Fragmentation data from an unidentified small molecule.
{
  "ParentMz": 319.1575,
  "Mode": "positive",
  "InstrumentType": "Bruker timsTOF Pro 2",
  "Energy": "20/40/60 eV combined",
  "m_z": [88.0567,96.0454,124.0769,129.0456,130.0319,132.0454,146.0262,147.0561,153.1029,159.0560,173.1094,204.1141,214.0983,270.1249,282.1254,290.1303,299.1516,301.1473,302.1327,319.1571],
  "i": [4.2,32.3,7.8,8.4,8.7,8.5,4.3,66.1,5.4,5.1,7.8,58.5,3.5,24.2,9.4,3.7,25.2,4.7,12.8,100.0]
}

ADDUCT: [M+H]+
FORMULA: C16H19FN4O2
SMILES: CCN(Cc1nc2ccccc2c(=O)[nH]1)C(=O)C1(F)CCNC1
